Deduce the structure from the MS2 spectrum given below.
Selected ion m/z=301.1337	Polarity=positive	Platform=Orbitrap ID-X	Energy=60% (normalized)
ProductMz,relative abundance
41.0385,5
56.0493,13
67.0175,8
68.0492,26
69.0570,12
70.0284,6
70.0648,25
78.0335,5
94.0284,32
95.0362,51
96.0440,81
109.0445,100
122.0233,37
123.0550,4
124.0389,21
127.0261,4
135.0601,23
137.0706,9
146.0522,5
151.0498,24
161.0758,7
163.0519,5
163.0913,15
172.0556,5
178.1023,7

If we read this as [M+H]+, the neutral should be 301.1337 - 1.0073 = 300.1264 Da.
5 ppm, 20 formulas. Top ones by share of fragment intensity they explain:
C12H18ClFN6 -0.4 ppm, 64%
C10H14F2N8O +1.9 ppm, 83%
C7H15F3N8O2 -1.9 ppm, 54%
C12H20N4O3S +2.7 ppm, 71%
C17H17FN2O2 -3.3 ppm, 98%
Peak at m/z 122.0233: consistent with C6H4NO2+ from C17H17FN2O2, impossible for C10H14F2N8O.
Preferred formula C17H17FN2O2 -- -3.3 ppm, RDBE 10, strongest fragment support.
My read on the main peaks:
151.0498 C7H7N2O2+, loss of C10H11F
135.0601 C9H8F+, loss of C8H10N2O2
122.0233 C6H4NO2+, loss of C11H14FN
109.0445 C7H6F+, loss of C10H12N2O2; fluorobenzyl
96.0440 C5H6NO+, loss of C12H12FNO
95.0362 C5H5NO+, loss of C12H13FNO
94.0284 C5H4NO+, loss of C12H14FNO
70.0648 C4H8N+, loss of C13H10FNO2; pyrrolinium (proline/pyrrolidine immonium)
68.0492 C4H6N+, loss of C13H12FNO2
Our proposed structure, O=C(c1cc[nH]c(=O)c1)N1CCC(Cc2ccc(F)cc2)C1, matches the formula C17H17FN2O2.
